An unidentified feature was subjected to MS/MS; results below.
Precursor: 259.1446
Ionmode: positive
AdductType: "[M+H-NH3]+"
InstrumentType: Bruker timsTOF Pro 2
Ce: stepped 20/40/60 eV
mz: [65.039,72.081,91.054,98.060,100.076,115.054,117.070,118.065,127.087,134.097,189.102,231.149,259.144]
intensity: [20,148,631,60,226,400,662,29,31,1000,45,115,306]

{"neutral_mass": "275.1634", "formula": "C15H21N3O2", "rdbe": "7", "groups": "amide, urea, benzene ring", "smiles": "CC(C)(CNC(=O)NC1CC1c1ccccc1)C(N)=O"}
